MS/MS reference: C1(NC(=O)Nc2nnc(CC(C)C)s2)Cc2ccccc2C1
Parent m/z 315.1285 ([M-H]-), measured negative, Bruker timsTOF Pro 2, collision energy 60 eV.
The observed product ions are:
72.987	100
156.060	19	C6H10N3S-
95.060	10
116.054	5
114.037	5
105.072	2	C8H9-
CCS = 187.4
